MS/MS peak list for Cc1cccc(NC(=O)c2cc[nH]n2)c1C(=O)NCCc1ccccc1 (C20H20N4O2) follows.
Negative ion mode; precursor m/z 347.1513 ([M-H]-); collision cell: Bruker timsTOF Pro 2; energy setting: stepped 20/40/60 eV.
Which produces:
major, above 30% of base peak: 225.078; 329.141; 347.151. moderate, 5-30%: 175.051; 279.113.
Ion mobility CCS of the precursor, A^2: 207.9
